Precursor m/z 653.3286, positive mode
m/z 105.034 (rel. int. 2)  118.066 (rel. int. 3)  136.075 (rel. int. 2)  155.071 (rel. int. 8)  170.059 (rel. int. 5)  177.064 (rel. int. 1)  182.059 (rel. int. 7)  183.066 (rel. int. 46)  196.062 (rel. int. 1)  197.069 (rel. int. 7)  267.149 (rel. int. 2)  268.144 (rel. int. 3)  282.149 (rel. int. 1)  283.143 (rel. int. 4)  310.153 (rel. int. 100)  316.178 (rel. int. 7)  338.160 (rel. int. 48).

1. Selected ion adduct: [2M+Na]+
2. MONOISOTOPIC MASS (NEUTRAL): 315.1695
3. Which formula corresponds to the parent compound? C16H21N5O2
4. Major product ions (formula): 338.160 C16H21N5NaO2+, 118.066 C8H8N+
5. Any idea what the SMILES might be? c1ccccc1C(=O)N(C)Cc1nnn(CCC2CCCO2)n1
6. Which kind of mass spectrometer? Bruker timsTOF Pro 2
7. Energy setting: 60 eV
8. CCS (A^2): 249.1
